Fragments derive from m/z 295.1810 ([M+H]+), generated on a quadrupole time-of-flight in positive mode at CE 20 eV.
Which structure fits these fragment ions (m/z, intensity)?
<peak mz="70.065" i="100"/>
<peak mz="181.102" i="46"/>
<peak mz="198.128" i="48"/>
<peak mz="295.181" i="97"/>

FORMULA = C19H22N2O
SMILES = O=C(NCC(c1ccccc1)c1ccccc1)C1CCCN1
